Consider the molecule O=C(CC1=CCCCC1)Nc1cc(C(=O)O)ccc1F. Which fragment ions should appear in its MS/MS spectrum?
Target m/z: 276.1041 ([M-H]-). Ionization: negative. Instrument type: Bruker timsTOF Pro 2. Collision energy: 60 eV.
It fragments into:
Large: [110.042 [C6H5FN-] 90.035 [C6H4N-] 182.061 [C12H8NO-] 118.030 [C7H4NO-] 107.038 [C6H5NO-] 150.035]
Medium: [184.077 [C12H10NO-] 166.067 88.019 [C6H2N-] 89.027 [C6H3N-] 108.045 [C6H6NO-] 132.045 [C8H6NO-]]
